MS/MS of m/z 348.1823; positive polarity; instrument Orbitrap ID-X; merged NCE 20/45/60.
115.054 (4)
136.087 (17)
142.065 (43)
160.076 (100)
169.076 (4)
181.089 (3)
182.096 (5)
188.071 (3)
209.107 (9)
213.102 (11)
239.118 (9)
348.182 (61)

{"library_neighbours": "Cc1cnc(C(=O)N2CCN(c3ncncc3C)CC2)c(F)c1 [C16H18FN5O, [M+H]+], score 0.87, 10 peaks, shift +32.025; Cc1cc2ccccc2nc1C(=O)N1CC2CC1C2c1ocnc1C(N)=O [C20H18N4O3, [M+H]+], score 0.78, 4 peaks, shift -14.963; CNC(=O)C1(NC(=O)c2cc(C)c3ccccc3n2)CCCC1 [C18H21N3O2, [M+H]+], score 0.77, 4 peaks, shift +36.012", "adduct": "[M+H]+", "formula": "C20H21N5O", "smiles": "Cc1ccc2nc(C(=O)N3CCN(c4ccnc(C)n4)CC3)ccc2c1"}
